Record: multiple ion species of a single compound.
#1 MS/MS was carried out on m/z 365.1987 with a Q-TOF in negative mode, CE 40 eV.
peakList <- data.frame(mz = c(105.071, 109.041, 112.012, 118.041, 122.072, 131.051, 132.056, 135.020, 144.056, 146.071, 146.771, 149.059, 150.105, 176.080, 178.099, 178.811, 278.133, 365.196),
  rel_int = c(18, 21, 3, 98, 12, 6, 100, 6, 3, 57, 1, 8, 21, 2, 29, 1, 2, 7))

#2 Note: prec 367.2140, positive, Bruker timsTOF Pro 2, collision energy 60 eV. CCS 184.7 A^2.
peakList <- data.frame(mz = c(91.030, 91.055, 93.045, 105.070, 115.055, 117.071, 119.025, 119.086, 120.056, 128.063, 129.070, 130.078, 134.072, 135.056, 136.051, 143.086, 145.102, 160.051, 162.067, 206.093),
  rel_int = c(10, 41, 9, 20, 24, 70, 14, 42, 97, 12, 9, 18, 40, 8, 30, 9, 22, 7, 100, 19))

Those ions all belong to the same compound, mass 384.2165 from 365.1987 as [M-H-H2O]-; 384.2173 from 367.2140 as [M+H-H2O]+.
FORMULA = C21H28N4O3
FRAGMENTS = from the [M-H-H2O]- precursor, 178.099 C9H12N3O-, 150.105 C8H12N3-, 146.071 C8H8N3-, 132.056 C7H6N3-, 118.041 C6H4N3-
SMILES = COc1ccc(OC)c(C2CC2C(=O)Nc2cnn(C3CCN(C)CC3)c2)c1
